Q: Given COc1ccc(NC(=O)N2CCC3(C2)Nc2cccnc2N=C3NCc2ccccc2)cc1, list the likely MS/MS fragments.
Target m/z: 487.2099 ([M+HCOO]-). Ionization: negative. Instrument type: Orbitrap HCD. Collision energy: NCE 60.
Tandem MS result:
# tall (>30%)
185.0825; 187.0980; 249.1137; 292.1559
# medium (5-30%)
118.0405; 144.0560; 158.0717; 172.0622; 183.0668; 261.1135; 264.1244
# short (<5%)
108.0561
